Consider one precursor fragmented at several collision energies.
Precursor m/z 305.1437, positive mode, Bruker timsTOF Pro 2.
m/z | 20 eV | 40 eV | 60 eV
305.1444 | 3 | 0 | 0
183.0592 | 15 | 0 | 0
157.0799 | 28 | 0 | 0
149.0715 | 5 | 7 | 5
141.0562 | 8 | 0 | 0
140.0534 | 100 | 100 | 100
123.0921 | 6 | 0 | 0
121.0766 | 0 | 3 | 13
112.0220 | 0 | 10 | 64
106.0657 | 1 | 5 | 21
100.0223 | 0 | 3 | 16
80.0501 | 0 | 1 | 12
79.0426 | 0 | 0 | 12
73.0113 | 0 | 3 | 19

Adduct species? [M+H]+. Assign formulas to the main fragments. 183.0592 C8H11N2OS+; 157.0799 C7H13N2S+; 140.0534 C7H10NS+; 121.0766 C7H9N2+; 112.0220 C5H6NS+; 106.0657 C7H8N+; 100.0223 C4H6NS+; 80.0501 C5H6N+. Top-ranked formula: C15H20N4OS. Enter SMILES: CCC(NC(=O)NC(C)c1ccncc1)c1nc(C)cs1.
